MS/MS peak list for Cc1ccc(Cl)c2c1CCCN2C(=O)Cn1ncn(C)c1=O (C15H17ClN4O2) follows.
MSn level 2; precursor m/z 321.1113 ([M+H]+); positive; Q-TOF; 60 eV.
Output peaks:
# m/z,Intensity,assignment
112.0513,100,C4H6N3O+
119.0730,4,C8H9N+
130.0655,8,C9H8N+
131.0745,11,C9H9N+
144.0811,29,C10H10N+
154.0426,22,C8H9ClN+
158.0969,32,C11H12N+
159.1037,17,C11H13N+
178.0411,9,C10H9ClN+
194.0737,24,C11H13ClN+
CCS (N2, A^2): 169.0
